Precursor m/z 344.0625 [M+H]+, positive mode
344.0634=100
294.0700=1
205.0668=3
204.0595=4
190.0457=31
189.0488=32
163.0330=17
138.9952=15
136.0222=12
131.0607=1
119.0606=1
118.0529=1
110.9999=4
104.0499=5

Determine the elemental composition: C17H14ClN3OS. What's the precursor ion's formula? C17H15ClN3OS+. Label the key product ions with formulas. 189.0488 C10H9N2S+; 163.0330 C8H7N2S+; 138.9952 C7H4ClO+. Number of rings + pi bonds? 12. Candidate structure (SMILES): CC(NC(=O)c1ccccc1Cl)c1nc(-c2cccnc2)cs1. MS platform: Bruker timsTOF Pro 2. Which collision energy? 20/40/60 eV combined. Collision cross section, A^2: 184.1.
